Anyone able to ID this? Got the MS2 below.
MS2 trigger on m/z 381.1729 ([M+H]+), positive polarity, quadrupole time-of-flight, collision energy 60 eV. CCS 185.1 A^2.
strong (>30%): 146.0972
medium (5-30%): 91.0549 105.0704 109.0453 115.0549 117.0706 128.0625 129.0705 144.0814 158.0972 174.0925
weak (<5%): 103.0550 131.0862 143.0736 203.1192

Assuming [M+H]+, what neutral mass results? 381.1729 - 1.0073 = 380.1656 Da.
94 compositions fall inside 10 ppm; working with C21H21FN4O2 (+2.0 ppm; RDBE 13).
MS2 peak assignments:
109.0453 C7H6F+, loss of C14H16N4O2; fluorobenzyl
105.0704 C8H9+, loss of C13H13FN4O2
Proposed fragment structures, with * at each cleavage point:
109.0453 *Cc1ccc(F)cc1
ID: NC(=O)C1(c2ccccc2)CCN(Cc2nc(Cc3ccc(F)cc3)no2)C1  FORMULA: C21H21FN4O2
